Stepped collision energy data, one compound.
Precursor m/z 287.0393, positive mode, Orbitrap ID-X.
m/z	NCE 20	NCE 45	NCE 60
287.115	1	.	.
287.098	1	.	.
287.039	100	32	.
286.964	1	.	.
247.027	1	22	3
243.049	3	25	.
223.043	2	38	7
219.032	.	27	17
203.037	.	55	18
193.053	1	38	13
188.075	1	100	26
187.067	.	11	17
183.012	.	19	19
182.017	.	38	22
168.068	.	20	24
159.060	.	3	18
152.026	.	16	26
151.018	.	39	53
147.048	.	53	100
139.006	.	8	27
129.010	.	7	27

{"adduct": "[M+H]+", "formula": "C12H9ClF2N2O2", "smiles": "Cc1nn(-c2ccccc2Cl)c(C(F)F)c1C(=O)O", "name": "1-(2-chlorophenyl)-5-(difluoromethyl)-3-methyl-1H-pyrazole-4-carboxylic acid"}
